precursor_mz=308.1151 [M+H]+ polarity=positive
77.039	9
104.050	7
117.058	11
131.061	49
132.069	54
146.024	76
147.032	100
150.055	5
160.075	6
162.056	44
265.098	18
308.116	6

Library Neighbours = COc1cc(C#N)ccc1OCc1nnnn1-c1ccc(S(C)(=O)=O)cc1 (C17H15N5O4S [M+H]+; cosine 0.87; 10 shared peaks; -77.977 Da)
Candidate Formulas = C10H18ClF4N3O (+1.2 ppm), C16H13N5O2 (+2.9 ppm), C7H20Cl2FN7O (-4.0 ppm); 39 CHNOPSFCl formulas within 10 ppm
Formula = C16H13N5O2
Fragments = 162.056 C9H8NO2+, 146.024 C8H4NO2+, 117.058 C8H7N+, 104.050 C7H6N+, 77.039 C6H5+
Diagnostic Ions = 77.039 = phenyl
Smiles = COc1cc(C#N)ccc1OCc1nnnn1-c1ccccc1
Name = 3-methoxy-4-[(1-phenyl-1H-1,2,3,4-tetrazol-5-yl)methoxy]benzonitrile
Instrument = Bruker timsTOF Pro 2
Collision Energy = 20/40/60 eV combined
Ccs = 173.7
